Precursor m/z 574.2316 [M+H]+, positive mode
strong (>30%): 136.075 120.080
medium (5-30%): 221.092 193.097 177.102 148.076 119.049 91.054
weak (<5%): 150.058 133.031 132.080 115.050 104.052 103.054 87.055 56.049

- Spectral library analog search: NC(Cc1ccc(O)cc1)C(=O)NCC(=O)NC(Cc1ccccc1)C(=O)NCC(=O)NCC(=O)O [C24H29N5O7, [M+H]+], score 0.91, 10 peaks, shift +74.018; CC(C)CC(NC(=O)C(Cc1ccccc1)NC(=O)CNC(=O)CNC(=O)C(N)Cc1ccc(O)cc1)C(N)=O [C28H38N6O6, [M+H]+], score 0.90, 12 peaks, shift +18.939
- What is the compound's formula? C27H35N5O7S
- Determine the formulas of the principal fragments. 136.075 C8H10NO+, 120.080 C8H10N+, 91.054 C7H7+
- Which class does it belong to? Amino acids, peptides, and analogues
- Best-matching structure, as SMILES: S(C)CCC(NC(=O)C(Cc1ccccc1)NC(=O)CNC(=O)CNC(=O)C(N)Cc1ccc(O)cc1)C(=O)O
- What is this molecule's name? MET-enkephalin
- Known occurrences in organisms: Mytilus edulis
- Instrument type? Orbitrap ID-X
- Which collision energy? NCE 60%
